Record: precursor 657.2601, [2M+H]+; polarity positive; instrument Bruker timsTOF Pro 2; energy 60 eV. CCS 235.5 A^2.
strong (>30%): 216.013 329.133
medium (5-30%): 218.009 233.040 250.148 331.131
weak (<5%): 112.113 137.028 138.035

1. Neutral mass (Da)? 328.1257
2. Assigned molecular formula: C15H21FN2O3S
3. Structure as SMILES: C1CCC(CC)N(C(=O)c2ccc(F)c(NS(C)(=O)=O)c2)C1
